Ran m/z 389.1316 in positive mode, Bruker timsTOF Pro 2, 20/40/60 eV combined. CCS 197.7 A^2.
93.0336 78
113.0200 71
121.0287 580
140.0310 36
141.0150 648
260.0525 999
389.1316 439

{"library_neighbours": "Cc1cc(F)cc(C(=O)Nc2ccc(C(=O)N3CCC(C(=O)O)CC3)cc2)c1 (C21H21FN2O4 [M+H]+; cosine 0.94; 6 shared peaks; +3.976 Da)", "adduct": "[M+H]+", "candidate_formulas": "C20H18F2N2O4 (+2.2 ppm), C25H18F2O2 (-8.1 ppm), C16H20F3N4O2P (-8.4 ppm); 148 CHNOPSFCl formulas within 10 ppm", "formula": "C20H18F2N2O4", "fragments": "260.0525 C14H8F2NO2+, 141.0150 C7H3F2O+, 140.0310 C7H4F2N+, 121.0287 C7H5O2+, 113.0200 C6H3F2+, 93.0336 C6H5O+", "smiles": "O=C(Nc1ccc(C(=O)N2CCC(C(=O)O)CC2)cc1)c1cc(F)ccc1F", "name": "1-[4-(2,5-difluorobenzamido)benzoyl]piperidine-4-carboxylic acid"}
